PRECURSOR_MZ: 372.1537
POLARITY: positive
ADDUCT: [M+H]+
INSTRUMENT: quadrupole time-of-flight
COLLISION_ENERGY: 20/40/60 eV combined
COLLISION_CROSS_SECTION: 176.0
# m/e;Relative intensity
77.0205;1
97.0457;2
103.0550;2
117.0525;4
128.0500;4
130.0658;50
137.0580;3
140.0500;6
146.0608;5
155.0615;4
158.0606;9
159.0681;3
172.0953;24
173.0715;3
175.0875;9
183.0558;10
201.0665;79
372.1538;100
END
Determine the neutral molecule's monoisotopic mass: 371.1457. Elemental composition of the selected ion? C17H21F3N3O3+. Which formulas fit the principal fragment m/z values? 183.0558 C11H7N2O+; 175.0875 C7H12FN2O2+; 172.0953 C6H13F3NO+; 158.0606 C7H9FNO2+; 130.0658 C6H9FNO+. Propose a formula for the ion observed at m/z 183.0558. C11H7N2O+. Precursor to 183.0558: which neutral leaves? C6H14F3NO2. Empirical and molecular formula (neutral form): C17H20F3N3O3. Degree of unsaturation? 8. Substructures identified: alcohol; urea; benzene ring; pyridine; trifluoromethyl. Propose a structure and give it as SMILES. CC(C)C(NC(=O)NCc1cc(=O)[nH]c2ccccc12)C(O)C(F)(F)F. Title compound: 1-[(2-oxo-1,2-dihydroquinolin-4-yl)methyl]-3-[(2S,3S)-1,1,1-trifluoro-2-hydroxy-4-methylpentan-3-yl]urea.
